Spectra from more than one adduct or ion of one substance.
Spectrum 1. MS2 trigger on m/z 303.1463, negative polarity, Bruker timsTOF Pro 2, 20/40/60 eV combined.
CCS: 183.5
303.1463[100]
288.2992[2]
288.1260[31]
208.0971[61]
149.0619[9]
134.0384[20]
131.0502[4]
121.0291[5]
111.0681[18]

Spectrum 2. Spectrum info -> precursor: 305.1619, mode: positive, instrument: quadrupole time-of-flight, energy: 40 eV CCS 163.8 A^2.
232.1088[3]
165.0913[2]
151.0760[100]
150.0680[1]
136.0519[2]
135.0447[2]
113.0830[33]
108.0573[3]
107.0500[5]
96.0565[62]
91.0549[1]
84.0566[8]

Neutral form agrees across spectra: 304.1536 from 303.1463 as [M-H]-, 304.1546 from 305.1619 as [M+H]+.
{"formula": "C15H20N4O3", "fragments": "from the [M+H]+ precursor, 151.0760 C9H11O2+; 113.0830 C4H9N4+; 107.0500 C7H7O+; 96.0565 C4H6N3+; 84.0566 C3H6N3+", "smiles": "C(Cc1ccc(OC)c(OC)c1)C(=O)NCc1n[nH]c(C)n1"}
